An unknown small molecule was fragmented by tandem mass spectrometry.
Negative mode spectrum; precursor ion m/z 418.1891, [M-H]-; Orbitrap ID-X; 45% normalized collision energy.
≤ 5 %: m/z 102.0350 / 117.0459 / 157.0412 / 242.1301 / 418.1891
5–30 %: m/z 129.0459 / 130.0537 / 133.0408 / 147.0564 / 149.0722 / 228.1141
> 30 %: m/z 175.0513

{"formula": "C23H25N5O3", "smiles": "CC(=O)Nc1ccc(NC(=O)Cn2nc(C(=O)N3CCCCC3)c3ccccc32)cc1", "name": "N-(4-ACETAMIDOPHENYL)-2-[3-(PIPERIDINE-1-CARBONYL)-1H-INDAZOL-1-YL]ACETAMIDE"}
